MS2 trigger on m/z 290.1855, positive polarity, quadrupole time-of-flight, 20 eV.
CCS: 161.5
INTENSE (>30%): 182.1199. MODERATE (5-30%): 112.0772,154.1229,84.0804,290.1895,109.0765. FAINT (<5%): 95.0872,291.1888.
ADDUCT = [M+H]+
NEUTRAL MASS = 289.1790
FORMULA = C16H23N3O2
FRAGMENTS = 182.1199 C10H16NO2+; 154.1229 C9H16NO+; 112.0772 C6H10NO+; 109.0765 C6H9N2+; 84.0804 C5H10N+
SMILES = CC(C)C(=O)N1CCCC(C(=O)N(C)c2ccccn2)C1
